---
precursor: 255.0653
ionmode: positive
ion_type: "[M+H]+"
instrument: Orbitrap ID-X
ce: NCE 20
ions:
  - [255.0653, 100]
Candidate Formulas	C6H12FN4O4P (0.0 ppm), C15H10O4 (+0.5 ppm), C7H11F5O4 (+1.1 ppm), C7H14N2O6S (+3.0 ppm); 15 CHNOPSFCl formulas within 5 ppm
Formula	C15H10O4
Precursor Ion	C15H11O4+
Rdbe	11
Class	Phenylpropanoids and polyketides > Flavonoids > Flavones
Groups	phenol, benzene ring
Smiles	o1c(-c2ccccc2O)cc(=O)c2cc(O)ccc12
Name	6,2'-Dihydroxyflavone
